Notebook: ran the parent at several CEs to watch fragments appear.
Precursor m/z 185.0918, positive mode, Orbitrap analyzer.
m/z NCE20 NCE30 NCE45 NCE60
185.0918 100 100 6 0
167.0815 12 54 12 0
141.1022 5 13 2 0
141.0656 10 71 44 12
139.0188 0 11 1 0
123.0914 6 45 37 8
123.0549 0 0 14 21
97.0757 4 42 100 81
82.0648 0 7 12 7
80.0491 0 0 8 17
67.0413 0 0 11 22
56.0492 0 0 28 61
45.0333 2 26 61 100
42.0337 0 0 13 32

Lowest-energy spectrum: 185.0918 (C8H13N2O3+) on top. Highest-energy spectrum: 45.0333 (C2H5O+) on top.
Adduct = [M+H]+
Fragments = 167.0815 C8H11N2O2+; 141.1022 C7H13N2O+; 141.0656 C6H9N2O2+; 123.0914 C7H11N2+; 123.0549 C6H7N2O+; 97.0757 C5H9N2+; 80.0491 C5H6N+; 45.0333 C2H5O+
Formula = C8H12N2O3
Smiles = Cc1nn(CCO)c(C)c1C(=O)O
Name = 1-(2-hydroxyethyl)-3,5-dimethyl-1H-pyrazole-4-carboxylic acid
